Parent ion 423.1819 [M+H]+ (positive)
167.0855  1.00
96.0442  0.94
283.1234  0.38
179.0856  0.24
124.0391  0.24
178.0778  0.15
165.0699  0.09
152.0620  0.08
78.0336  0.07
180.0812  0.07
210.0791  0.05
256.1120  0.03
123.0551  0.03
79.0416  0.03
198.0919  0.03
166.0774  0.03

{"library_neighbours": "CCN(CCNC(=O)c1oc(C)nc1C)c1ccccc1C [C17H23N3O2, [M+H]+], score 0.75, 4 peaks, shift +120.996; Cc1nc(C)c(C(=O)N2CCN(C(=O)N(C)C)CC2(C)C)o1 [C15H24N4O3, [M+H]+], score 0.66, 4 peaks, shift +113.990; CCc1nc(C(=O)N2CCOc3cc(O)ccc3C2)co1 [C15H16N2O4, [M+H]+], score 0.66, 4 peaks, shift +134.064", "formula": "C26H22N4O2", "precursor_ion": "C26H23N4O2+", "fragments": "283.1234 C20H15N2+; 210.0791 C13H10N2O+; 179.0856 C14H11+; 178.0778 C14H10+; 78.0336 C5H4N+", "smiles": "O=C(NC(c1ccccc1)C(NC(=O)c1ccccn1)c1ccccc1)c1ccccn1", "instrument": "Orbitrap ID-X", "collision_energy": "NCE 60"}
